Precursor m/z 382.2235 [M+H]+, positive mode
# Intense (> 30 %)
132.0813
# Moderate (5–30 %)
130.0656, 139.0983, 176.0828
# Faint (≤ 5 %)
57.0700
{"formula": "C21H27N5O2", "precursor_ion": "C21H28N5O2+", "fragments": "139.0983 C6H11N4+; 132.0813 C9H10N+; 130.0656 C9H8N+; 57.0700 C4H9+", "smiles": "Cc1nnc2n1CCN(C(=O)C1Cc3ccccc3CN1C(=O)CC(C)C)C2", "instrument": "Orbitrap ID-X", "collision_energy": "60% (normalized)"}
